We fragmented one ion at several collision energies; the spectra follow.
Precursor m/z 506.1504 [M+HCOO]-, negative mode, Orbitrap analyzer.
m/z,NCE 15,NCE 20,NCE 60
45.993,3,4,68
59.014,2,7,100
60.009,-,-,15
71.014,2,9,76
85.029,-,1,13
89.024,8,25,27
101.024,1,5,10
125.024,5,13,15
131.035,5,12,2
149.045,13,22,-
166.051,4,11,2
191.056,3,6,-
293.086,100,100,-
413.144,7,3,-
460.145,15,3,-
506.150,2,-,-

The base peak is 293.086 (C11H17O9-) when the collision energy is low and 59.014 (C2H3O2-) when it is high.
Q: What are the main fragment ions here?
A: 460.145 C19H26NO12-; 293.086 C11H17O9-; 166.051 C8H8NO3-; 149.045 C5H9O5-; 131.035 C5H7O4-; 125.024 C6H5O3-; 101.024 C4H5O3-; 89.024 C3H5O3-
Q: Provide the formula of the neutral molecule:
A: C19H27NO12
Q: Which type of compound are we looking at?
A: Carbohydrates and carbohydrate conjugates
Q: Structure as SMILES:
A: O=[N+]([O-])CCc1ccc(OC2OC(COC3OCC(O)C(O)C3O)C(O)C(O)C2O)cc1
Q: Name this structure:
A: Thalictricoside
Q: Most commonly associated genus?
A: Sagittaria
